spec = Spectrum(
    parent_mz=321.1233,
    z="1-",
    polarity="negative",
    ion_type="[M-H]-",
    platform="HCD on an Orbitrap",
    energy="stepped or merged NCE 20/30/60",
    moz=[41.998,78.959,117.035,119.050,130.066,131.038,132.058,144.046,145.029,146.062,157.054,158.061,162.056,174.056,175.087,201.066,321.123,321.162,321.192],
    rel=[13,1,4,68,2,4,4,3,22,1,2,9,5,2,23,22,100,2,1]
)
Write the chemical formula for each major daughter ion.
201.066 C11H9N2O2-; 175.087 C10H11N2O-; 145.029 C9H5O2-; 119.050 C8H7O-; 41.998 CNO-
Can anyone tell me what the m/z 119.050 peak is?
C8H7O-
Annotated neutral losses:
C9H6O2 (a coumaroyl unit) to 175.087
Best-fit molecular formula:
C19H18N2O3
Ring/double-bond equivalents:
12
Any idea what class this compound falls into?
Organoheterocyclic compounds > Indoles and derivatives
Substructures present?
amide; phenol; benzene ring; indole
Elucidated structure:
Oc1ccc(C=CC(=O)NCCc2c[nH]c3ccc(O)cc23)cc1
Which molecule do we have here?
N-(p-Coumaroyl) Serotonin
Which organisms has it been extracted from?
Carthamus tinctorius, Amorphophallus konjac, Centaurea nigra, Centaurea montana
